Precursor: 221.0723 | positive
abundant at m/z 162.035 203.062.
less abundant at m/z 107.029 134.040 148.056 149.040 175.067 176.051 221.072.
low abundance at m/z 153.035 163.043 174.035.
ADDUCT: [M+H]+
NEUTRAL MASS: 220.0648
FORMULA: C11H9FN2O2
PRECURSOR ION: C11H10FN2O2+
FRAGMENTS: 203.062 C11H8FN2O+; 175.067 C10H8FN2+; 107.029 C7H4F+
GROUPS: carboxylic acid; benzene ring; imidazole; aryl fluoride
SMILES: Cn1cncc1-c1cc(F)ccc1C(=O)O
INSTRUMENT: Orbitrap ID-X
COLLISION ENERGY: 45% (normalized)
